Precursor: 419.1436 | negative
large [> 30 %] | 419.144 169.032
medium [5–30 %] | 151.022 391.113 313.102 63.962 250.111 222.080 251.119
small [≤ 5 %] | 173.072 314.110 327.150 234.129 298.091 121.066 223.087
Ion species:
[M-H]-
Give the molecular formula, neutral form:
C24H24N2O3S
From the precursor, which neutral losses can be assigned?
C2H4 (ethylene) to 391.113
Degrees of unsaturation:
14
Structural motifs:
amide, aniline nitrogen, sulfonamide, benzene ring
In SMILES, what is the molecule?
Cc1ccc(C)c(S(=O)(=O)Nc2ccc3c(c2)CCCN3C(=O)c2ccccc2)c1
Assigned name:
N-(1-benzoyl-1,2,3,4-tetrahydroquinolin-6-yl)-2,5-dimethylbenzene-1-sulfonamide
MS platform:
Orbitrap ID-X
Collision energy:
NCE 20/60 merged
